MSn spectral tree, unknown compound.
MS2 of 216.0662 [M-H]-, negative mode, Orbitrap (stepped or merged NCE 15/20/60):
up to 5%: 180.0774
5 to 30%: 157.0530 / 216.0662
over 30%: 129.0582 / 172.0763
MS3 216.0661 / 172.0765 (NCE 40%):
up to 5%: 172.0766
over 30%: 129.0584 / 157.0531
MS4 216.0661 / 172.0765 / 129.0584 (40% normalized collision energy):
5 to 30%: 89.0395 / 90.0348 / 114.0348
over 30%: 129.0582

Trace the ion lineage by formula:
C12H10NO3-, minus CO2 gives C11H10NO-, minus C2H3O gives C9H7N-
FORMULA	C12H11NO3
SMILES	COc1cccc(-c2c[nH]cc2C(=O)O)c1
NAME	4-(3-methoxyphenyl)-1H-pyrrole-3-carboxylic acid
